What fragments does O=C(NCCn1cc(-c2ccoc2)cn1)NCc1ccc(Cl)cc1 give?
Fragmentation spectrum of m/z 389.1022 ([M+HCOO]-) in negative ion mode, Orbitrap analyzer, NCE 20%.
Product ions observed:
++ (5-30%): 133.0402 209.0481 343.0967. +++ (>30%): 44.9976.
